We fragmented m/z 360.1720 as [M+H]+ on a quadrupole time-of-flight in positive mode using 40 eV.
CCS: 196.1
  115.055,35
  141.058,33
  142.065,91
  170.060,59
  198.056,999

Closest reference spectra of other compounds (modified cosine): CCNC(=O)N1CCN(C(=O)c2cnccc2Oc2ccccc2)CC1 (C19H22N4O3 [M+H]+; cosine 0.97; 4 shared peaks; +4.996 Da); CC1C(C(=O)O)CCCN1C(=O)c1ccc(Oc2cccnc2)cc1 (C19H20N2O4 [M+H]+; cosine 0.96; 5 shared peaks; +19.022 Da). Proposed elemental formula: C22H21N3O2. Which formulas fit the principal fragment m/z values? 198.056 C12H8NO2+; 170.060 C11H8NO+; 142.065 C10H8N+; 141.058 C10H7N+; 115.055 C9H7+. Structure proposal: NC1CN(C(=O)c2ccc(Oc3cccnc3)cc2)CC1c1ccccc1.
